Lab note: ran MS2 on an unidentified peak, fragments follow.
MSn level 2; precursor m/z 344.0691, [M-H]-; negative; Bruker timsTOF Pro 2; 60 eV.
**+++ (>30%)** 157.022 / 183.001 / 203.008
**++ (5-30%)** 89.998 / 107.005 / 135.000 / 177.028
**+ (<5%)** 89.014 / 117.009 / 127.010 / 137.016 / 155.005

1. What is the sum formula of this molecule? C14H14F3N3O2S
2. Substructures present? urea, pyridine, thiophene, trifluoromethyl
3. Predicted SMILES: CC(Cc1ccsc1)NC(=O)Nc1cc(C(F)(F)F)c[nH]c1=O
